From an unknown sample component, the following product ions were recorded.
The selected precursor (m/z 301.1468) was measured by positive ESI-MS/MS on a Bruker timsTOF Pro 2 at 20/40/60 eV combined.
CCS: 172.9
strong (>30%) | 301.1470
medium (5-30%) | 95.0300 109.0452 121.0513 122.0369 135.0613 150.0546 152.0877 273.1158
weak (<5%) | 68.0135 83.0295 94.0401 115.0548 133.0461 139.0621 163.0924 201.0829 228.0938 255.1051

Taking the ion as [M+H]+, the neutral mass is 301.1468 - 1.0073 = 300.1395 Da.
The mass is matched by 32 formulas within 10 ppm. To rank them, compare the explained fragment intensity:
C16H17FN4O +2.9 ppm, 85%
C13H18F2N4O2 -0.9 ppm, 81%
C15H21FO5 +7.4 ppm, 66%
C13H21FN4OS -8.3 ppm, 66%
C14H22FN2O2P -2.6 ppm, 63%
On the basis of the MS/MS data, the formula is C16H17FN4O (+2.9 ppm; 10 rings and double bonds).
Key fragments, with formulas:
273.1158 C14H14FN4O+, loss of ethylene (C2H4)
152.0877 C9H11FN+, loss of C7H7N3O
150.0546 C6H6N4O+, loss of C10H12F
139.0621 C5H7N4O+, loss of C11H11F
135.0613 C9H8F+, loss of C7H10N4O
122.0369 C5H4N3O+, loss of C11H14FN
121.0513 C5H5N4+, loss of C11H13FO
109.0452 C7H6F+, loss of C9H12N4O; fluorobenzyl
95.0300 C6H4F+, loss of C10H14N4O
Here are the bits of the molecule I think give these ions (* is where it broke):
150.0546 *CNC(=O)c1cncnc1N
139.0621 *NC(=O)c1cncnc1N
122.0369 *C(=O)c1cncnc1N
95.0300 *c1ccc(F)cc1
Spectrum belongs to 4-amino-N-{[1-(4-fluorophenyl)cyclobutyl]methyl}pyrimidine-5-carboxamide (C16H17FN4O); structure given as Nc1ncncc1C(=O)NCC1(c2ccc(F)cc2)CCC1.
